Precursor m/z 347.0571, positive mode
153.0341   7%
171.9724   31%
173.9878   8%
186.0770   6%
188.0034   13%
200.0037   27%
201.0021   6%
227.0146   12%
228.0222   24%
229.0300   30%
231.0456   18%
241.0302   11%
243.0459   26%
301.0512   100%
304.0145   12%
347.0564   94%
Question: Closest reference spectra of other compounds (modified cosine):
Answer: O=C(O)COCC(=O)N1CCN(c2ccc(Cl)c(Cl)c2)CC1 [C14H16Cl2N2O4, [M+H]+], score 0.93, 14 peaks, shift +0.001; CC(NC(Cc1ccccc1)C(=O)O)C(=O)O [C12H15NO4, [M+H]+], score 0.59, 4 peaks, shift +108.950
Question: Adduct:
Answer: [M+H]+
Question: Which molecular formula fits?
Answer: C14H16Cl2N2O4
Question: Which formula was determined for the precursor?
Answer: C14H17Cl2N2O4+
Question: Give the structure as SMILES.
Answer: C(OCC(=O)O)C(=O)N1CCN(c2ccc(Cl)cc2Cl)CC1
Question: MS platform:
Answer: Bruker timsTOF Pro 2
Question: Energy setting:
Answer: stepped 20/40/60 eV
Question: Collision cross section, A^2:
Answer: 172.7
